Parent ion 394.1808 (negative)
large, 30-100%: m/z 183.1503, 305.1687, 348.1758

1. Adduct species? [M+HCOO]-
2. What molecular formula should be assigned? C18H27N3O2S
3. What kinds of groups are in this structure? amide, urea, thioether, benzene ring, piperidine
4. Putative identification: 4-[2-(benzylsulfanyl)-3-methylbutanamido]piperidine-1-carboxamide
5. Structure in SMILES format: C(SC(C(=O)NC1CCN(C(N)=O)CC1)C(C)C)c1ccccc1
6. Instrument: Bruker timsTOF Pro 2
7. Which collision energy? 20 eV
8. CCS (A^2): 193.3
